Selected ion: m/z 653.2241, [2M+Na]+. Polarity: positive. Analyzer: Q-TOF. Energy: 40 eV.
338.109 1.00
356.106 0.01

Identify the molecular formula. C17H15F2N3O.
